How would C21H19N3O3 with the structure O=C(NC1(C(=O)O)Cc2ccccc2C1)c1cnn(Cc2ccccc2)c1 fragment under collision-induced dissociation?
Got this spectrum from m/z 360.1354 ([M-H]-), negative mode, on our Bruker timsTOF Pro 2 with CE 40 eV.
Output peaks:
(91.0559, 5) (C7H7-), (115.0552, 100) (C9H7-), (156.0455, 5) (C10H6NO-), (157.0769, 28) (C10H9N2-), (158.0615, 20) (C10H8NO-), (159.0456, 7) (C10H7O2-), (224.0832, 9) (C13H10N3O-), (314.1302, 20) (C20H16N3O-)
